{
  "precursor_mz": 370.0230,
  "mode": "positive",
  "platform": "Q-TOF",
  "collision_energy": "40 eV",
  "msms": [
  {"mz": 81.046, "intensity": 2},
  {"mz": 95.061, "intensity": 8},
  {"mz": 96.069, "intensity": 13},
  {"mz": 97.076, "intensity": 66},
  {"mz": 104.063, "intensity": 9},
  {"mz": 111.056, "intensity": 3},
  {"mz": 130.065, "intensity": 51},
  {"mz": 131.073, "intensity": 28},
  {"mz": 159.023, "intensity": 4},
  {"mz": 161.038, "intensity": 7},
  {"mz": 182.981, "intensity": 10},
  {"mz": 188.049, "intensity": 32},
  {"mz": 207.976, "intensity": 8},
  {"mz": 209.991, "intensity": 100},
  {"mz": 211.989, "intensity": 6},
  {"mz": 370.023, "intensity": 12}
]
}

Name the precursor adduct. [M+H]+
What's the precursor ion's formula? C14H17BrN3O2S+
m/z 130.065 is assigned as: C9H8N+
Single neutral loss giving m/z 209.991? C5H8N2O2S
Formula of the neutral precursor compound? C14H16BrN3O2S
Substructures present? sulfonamide, benzene ring, pyrazole, aryl bromide
Q: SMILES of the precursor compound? Cc1cnn(C)c1S(=O)(=O)N1CCc2cccc(Br)c2C1
